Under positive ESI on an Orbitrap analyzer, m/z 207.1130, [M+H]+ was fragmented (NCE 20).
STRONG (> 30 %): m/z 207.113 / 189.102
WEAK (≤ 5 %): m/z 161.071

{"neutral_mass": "206.1055", "candidate_formulas": "C11H14N2O2 (+1.0 ppm), C8H15FN2O3 (-4.6 ppm)", "formula": "C11H14N2O2", "fragments": "189.102 C11H13N2O+", "groups": "carboxylic acid, pyridine, piperidine", "smiles": "O=C(O)c1cccnc1N1CCCCC1", "name": "2-Piperidinonicotinic acid"}
